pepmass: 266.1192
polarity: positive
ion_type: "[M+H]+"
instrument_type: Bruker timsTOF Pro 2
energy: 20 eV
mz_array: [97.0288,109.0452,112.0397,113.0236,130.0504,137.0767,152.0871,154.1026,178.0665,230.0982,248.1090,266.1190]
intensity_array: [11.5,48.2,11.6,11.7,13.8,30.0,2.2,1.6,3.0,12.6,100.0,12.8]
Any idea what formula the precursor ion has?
C14H17FNO3+
Which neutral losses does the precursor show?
H2O (water) to 248.1090, H4O2 (two waters) to 230.0982
Formula:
C14H16FNO3
Present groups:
carboxylic acid; amide; benzene ring; aryl fluoride
Structure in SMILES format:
CC(Cc1ccccc1F)NC(=O)C1(C(=O)O)CC1
Name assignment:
1-{[1-(2-fluorophenyl)propan-2-yl]carbamoyl}cyclopropane-1-carboxylic acid
